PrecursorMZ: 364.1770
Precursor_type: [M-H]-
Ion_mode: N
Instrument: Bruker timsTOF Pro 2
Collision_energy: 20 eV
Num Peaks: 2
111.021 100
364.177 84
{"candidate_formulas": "C20H31NOS2 (-1.2 ppm), C20H23N5O2 (-2.5 ppm), C20H28FNO2S (+4.9 ppm); 40 CHNOPSFCl formulas within 10 ppm", "formula": "C20H23N5O2", "smiles": "Cc1nn(Cc2ccccc2)c(C)c1C1COCCN1C(=O)c1cc[nH]n1"}
